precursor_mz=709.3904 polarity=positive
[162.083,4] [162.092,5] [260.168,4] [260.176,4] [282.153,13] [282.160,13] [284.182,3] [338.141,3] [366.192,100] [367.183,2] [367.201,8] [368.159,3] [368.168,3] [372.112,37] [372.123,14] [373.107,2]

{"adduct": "[2M+Na]+", "neutral_mass": "343.2008", "formula": "C18H25N5O2", "groups": "amide; tertiary amine; piperazine", "smiles": "Cc1noc(C2CN(C(=O)c3cccn3C3CCCC3)CCN2C)n1", "instrument": "Bruker timsTOF Pro 2", "collision_energy": "20/40/60 eV combined", "ccs": "256.5"}
